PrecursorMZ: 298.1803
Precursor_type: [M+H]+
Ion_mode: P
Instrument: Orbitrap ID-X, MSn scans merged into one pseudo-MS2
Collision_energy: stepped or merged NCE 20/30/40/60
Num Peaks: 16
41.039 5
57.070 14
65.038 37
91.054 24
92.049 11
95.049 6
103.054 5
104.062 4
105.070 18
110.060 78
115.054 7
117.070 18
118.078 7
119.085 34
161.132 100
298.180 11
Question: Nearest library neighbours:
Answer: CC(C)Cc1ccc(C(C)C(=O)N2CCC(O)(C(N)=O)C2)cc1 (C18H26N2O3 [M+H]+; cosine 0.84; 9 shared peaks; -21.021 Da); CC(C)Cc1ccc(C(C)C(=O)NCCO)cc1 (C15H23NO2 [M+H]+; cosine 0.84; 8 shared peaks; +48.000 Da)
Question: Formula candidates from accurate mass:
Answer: C11H25ClFN5O (-0.5 ppm), C19H23NO2 (+0.5 ppm), C14H23F4NO (+4.9 ppm); 11 CHNOPSFCl formulas within 5 ppm
Question: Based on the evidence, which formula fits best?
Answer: C19H23NO2
Question: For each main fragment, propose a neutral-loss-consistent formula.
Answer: 161.132 C12H17+; 119.085 C9H11+; 110.060 C6H8NO+
Question: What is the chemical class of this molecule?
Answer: Lipids and lipid-like molecules > Prenol lipids > Monoterpenoids
Question: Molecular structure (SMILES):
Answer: CC(C)Cc1ccc(C(C)C(=O)OCc2ccccn2)cc1
Question: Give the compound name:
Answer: ibuprofen piconol
